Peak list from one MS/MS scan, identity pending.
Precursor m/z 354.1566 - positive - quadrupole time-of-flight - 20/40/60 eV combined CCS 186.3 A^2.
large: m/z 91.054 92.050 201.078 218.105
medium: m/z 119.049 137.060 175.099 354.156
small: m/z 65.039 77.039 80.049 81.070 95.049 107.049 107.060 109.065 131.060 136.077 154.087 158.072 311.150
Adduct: [M+H]+
Formula: C18H19N5O3
Smiles: c1c(O)cccc1C(CO)NC(=O)Nc1ccn(Cc2ccccn2)n1
